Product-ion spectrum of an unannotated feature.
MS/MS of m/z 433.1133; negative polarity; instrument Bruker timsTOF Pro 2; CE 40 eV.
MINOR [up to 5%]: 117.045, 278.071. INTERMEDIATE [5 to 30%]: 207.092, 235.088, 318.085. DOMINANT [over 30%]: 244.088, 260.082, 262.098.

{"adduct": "[M+HCOO]-", "formula": "C19H15F3N4O2", "smiles": "O=C1CN(C(=O)c2ccc(-n3cnc4ccccc43)cc2)CN1CC(F)(F)F"}
